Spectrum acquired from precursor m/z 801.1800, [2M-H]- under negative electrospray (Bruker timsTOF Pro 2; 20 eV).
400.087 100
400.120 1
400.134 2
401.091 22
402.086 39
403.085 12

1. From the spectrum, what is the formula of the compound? C20H17ClFN3O3
2. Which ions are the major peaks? 400.087 C20H16ClFN3O3-
